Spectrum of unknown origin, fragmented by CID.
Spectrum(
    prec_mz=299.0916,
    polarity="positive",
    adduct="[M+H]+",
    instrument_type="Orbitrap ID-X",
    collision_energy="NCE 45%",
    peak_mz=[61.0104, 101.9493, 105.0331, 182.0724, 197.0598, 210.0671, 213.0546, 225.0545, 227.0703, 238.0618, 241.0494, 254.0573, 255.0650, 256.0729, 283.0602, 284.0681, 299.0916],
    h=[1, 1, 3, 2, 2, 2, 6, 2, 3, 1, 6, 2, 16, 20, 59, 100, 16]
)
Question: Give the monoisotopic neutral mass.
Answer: 298.0841
Question: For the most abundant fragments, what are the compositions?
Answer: 284.0681 C16H12O5+; 283.0602 C16H11O5+; 256.0729 C15H12O4+; 255.0650 C15H11O4+; 241.0494 C14H9O4+
Question: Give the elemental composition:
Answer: C17H14O5
Question: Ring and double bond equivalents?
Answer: 11
Question: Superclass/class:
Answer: Flavonoids
Question: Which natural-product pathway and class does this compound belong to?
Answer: Shikimates and Phenylpropanoids; Flavonoids; Flavonols
Question: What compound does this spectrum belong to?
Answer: 5-Hydroxy-3,7-dimethoxyflavone
Question: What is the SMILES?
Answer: COc1c(-c2ccccc2)oc2cc(OC)cc(O)c2c1=O
